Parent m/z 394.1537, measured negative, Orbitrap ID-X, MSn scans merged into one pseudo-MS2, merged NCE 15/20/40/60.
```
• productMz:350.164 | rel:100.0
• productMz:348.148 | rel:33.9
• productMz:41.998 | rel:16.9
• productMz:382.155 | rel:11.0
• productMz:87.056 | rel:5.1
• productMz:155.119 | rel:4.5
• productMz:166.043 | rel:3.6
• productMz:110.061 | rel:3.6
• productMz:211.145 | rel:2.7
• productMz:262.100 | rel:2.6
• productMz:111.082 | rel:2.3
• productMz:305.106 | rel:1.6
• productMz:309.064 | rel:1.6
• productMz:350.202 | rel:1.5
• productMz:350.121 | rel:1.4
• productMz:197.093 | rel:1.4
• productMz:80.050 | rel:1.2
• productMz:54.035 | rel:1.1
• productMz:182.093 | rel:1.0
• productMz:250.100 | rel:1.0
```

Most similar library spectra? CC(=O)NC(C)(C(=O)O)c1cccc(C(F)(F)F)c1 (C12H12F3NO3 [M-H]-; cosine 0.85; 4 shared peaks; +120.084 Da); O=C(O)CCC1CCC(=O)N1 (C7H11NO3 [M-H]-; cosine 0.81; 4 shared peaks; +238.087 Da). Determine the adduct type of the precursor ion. [M-H]-. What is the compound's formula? C19H26ClN3O4. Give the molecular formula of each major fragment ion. 382.155 C18H25ClN3O4-, 350.164 C18H25ClN3O2-, 348.148 C18H23ClN3O2-, 87.056 C3H7N2O-, 41.998 CNO-. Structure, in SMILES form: CCC(NC(=O)C1CCN(C(=O)N(C)C)CC1)(C(=O)O)c1ccc(Cl)cc1.
